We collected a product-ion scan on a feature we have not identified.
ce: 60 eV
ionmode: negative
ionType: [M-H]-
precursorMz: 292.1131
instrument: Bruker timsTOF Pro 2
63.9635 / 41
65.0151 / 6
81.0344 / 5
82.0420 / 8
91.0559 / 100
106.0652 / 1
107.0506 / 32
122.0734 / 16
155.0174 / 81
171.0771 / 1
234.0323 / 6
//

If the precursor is [M-H]-, then M = 292.1131 + 1.0073 = 293.1204 Da.
27 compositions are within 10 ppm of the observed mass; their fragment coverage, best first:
C11H20FN3O3S -1.9 ppm, 98%
C14H19N3O2S +2.0 ppm, 98%
C12H24NO3PS -3.7 ppm, 98%
C13H24ClNO2S -4.3 ppm, 98%
C11H23N3O2S2 -9.5 ppm, 98%
Coverage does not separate C14H19N3O2S from C11H23N3O2S2; the formula is C14H19N3O2S (+2.0 ppm, RDBE 7).
Annotated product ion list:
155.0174 C7H7O2S-, loss of C7H11N3
122.0734 C6H8N3-, loss of C8H10O2S
91.0559 C7H7-, loss of C7H11N3O2S
82.0420 C3H4N3-, loss of C11H14O2S
65.0151 C3HN2-, loss of C11H17NO2S
63.9635 O2S-, loss of C14H18N3
Annotation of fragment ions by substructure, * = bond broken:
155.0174 *S(=O)(=O)c1ccc(C)cc1
91.0559 *c1ccc(C)cc1
82.0420 *Nc1ccnn1*
65.0151 *c1ccnn1*
All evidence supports C14H19N3O2S with the connectivity Cc1ccc(S(=O)(=O)Nc2ccnn2C(C)(C)C)cc1.
